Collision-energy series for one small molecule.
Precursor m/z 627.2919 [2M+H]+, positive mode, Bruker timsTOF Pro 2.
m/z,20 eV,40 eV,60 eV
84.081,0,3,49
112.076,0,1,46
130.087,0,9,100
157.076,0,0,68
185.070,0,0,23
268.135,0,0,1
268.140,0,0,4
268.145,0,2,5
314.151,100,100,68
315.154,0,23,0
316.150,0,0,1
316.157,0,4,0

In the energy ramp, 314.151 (C17H20N3O3+) starts as the base peak and 130.087 (C6H12NO2+) ends as it.
Identify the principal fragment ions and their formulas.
314.151 C17H20N3O3+, 185.070 C11H9N2O+, 157.076 C10H9N2+, 130.087 C6H12NO2+, 112.076 C6H10NO+, 84.081 C5H10N+
Neutral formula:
C17H19N3O3
Connectivity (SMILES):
c1cnn(-c2ccc(CC(=O)N3CCC(C)(C(=O)O)C3)cc2)c1
What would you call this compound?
3-methyl-1-{2-[4-(1H-pyrazol-1-yl)phenyl]acetyl}pyrrolidine-3-carboxylic acid
